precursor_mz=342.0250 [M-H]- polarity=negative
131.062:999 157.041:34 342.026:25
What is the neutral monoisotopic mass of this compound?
343.0320
From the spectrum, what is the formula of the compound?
C16H14BrN3O
Peak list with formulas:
157.041 C9H5N2O-, 131.062 C8H7N2-
Total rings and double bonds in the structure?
11
Which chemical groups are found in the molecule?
urea; benzene ring; indole; aryl bromide
Annotated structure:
Cc1cc(Br)ccc1NC(=O)Nc1c[nH]c2ccccc12
Instrument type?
Orbitrap ID-X
Collision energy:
NCE 30%
